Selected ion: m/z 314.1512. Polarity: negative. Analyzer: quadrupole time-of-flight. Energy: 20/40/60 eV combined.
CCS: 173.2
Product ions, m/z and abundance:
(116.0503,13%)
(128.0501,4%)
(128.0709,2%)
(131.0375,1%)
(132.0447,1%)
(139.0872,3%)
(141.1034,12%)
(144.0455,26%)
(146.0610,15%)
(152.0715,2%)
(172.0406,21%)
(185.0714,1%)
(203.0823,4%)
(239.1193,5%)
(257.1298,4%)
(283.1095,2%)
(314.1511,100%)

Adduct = [M-H]-
Neutral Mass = 315.1583
Precursor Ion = C17H20N3O3-
Fragments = 257.1298 C15H17N2O2-, 239.1193 C15H15N2O-, 172.0406 C10H6NO2-, 146.0610 C9H8NO-, 144.0455 C9H6NO-, 141.1034 C7H13N2O-, 128.0501 C9H6N-, 116.0503 C8H6N-
Formula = C17H21N3O3
Rdbe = 9
Groups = amide; lactam; benzene ring; piperidine
Name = N-methyl-1-[2-(2-oxo-2,3-dihydro-1H-indol-3-yl)acetyl]piperidine-2-carboxamide
Smiles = CNC(=O)C1CCCCN1C(=O)CC1C(=O)Nc2ccccc21
